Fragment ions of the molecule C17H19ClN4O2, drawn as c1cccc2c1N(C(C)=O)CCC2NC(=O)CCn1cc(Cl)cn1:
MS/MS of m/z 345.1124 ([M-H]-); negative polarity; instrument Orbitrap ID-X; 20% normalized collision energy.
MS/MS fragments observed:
s (> 30 %): 172.0275, 303.1011, 345.1119
m (5–30 %): 100.9907, 214.0381
